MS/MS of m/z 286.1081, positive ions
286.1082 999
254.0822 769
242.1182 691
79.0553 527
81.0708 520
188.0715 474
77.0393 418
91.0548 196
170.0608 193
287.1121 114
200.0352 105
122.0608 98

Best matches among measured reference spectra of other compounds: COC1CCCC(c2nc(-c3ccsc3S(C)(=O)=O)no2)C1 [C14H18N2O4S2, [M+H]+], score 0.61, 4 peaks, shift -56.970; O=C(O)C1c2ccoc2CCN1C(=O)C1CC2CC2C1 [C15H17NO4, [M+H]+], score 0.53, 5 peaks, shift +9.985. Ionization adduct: [M+H]+. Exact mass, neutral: 285.1001. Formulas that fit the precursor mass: C8H17ClFN5O3 (+1.5 ppm), C16H15NO4 (+2.5 ppm), C11H21F2NOS2 (-8.6 ppm), C16H16ClN3 (-8.6 ppm); 31 CHNOPSFCl formulas within 10 ppm. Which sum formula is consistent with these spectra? C16H15NO4. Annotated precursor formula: C16H16NO4+. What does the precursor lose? CH4O (methanol) to 254.0822; CO2 (carbon dioxide) to 242.1182. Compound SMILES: COC(=O)c1ccc(N2C(=O)C3CC=CCC3C2=O)cc1. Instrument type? Bruker timsTOF Pro 2. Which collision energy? stepped 20/40/60 eV. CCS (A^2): 167.4.
